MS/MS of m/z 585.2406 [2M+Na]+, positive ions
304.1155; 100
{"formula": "C14H19NO5", "fragments": "304.1155 C14H19NNaO5+", "instrument": "Bruker timsTOF Pro 2", "collision_energy": "20/40/60 eV combined", "ccs": "286.1"}
